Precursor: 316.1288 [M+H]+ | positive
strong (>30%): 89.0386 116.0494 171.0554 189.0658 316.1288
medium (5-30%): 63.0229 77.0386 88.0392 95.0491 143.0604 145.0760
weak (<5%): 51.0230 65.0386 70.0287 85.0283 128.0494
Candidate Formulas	C14H19F2N3OS (-0.5 ppm), C16H17N3O4 (-1.2 ppm), C11H18ClN7O2 (+1.5 ppm), C8H19ClFN7O3 (-2.1 ppm), C7H16F3N9S (+4.4 ppm); 22 CHNOPSFCl formulas within 5 ppm
Formula	C16H17N3O4
Precursor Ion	C16H18N3O4+
Smiles	O=C(O)CC1CN(C(=O)c2cncn2-c2ccccc2)CCO1
Instrument	Orbitrap ID-X, MSn scans merged into one pseudo-MS2
Collision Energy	merged NCE 20/40/45/60
